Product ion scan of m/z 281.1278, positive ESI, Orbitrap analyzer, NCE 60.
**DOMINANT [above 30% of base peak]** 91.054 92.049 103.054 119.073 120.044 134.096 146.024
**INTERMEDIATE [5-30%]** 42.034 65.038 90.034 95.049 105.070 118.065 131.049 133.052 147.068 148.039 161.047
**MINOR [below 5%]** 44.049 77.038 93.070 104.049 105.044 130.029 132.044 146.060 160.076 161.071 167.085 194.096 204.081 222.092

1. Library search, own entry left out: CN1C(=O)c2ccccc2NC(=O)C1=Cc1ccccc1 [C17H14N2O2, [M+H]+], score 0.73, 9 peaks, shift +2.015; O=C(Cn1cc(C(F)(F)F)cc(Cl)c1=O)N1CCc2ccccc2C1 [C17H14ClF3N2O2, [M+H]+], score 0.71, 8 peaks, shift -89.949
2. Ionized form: [M+H]+
3. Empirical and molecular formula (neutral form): C17H16N2O2
4. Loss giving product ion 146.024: C9H13N
5. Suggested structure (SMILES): CN1C(=O)c2ccccc2NC(=O)C1Cc1ccccc1
6. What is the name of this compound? cyclopeptine
